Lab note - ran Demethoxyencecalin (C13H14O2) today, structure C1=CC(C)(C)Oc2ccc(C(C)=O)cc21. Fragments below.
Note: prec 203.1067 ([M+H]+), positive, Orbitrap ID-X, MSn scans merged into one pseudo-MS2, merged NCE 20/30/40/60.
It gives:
- 43.0177 , 100 "C2H3O+"
- 77.0385 , 4 "C6H5+"
- 79.0541 , 4
- 91.0540 , 6 "C7H7+"
- 95.0491 , 3
- 105.0699 , 5 "C8H9+"
- 107.0490 , 13 "C7H7O+"
- 119.0491 , 3 "C8H7O+"
- 131.0490 , 5 "C9H7O+"
- 132.0569 , 3 "C9H8O+"
- 133.0648 , 4 "C9H9O+"
- 133.1011 , 3 "C10H13+"
- 145.0648 , 2 "C10H9O+"
- 146.0726 , 4 "C10H10O+"
- 161.0960 , 36 "C11H13O+"
- 203.1065 , 69 "C13H15O2+"
